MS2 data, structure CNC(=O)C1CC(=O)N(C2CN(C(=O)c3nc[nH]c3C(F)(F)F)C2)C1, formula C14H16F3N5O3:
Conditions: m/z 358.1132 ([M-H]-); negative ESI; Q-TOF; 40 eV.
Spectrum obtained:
strong (>30%): 112.040 [C5H6NO2-] 190.023 [C6H3F3N3O-] 270.099 [C13H12N5O2-] 138.011 [C5HFN3O-] 298.097 [C14H12N5O3-] 147.030
medium (5-30%): 110.022 134.009 233.065 [C11H7F2N4-] 151.019 149.046
